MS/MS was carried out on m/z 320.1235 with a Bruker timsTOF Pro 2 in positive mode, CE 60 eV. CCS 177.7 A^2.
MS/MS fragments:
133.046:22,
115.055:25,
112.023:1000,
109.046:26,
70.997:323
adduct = [M+H]+
neutral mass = 319.1155
candidate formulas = C16H18FN3OS (+2.4 ppm), C13H16F3N3O3 (+5.8 ppm), C10H18ClF4N5 (-7.7 ppm), C10H23ClFN3O3S (+9.3 ppm); 48 CHNOPSFCl formulas within 10 ppm
formula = C16H18FN3OS
smiles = Cc1nc(CN(C)C(=O)NC2CC2c2cccc(F)c2)cs1
